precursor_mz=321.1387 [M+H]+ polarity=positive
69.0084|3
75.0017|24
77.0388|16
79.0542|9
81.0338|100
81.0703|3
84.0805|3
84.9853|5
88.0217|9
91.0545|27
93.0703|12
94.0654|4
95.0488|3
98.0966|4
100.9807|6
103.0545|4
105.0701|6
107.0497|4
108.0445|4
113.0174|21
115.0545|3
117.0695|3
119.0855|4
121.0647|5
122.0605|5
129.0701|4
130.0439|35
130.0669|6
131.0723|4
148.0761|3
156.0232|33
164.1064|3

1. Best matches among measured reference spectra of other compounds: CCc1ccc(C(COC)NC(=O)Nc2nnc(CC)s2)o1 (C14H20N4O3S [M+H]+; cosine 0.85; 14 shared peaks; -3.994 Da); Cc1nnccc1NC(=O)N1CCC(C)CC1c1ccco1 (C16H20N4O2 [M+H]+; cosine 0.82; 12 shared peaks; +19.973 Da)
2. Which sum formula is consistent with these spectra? C15H20N4O2S
3. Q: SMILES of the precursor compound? CCc1nnc(NC(=O)N2CCC(C)CC2c2ccco2)s1
4. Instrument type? Bruker timsTOF Pro 2
5. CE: 60 eV
6. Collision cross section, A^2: 176.7
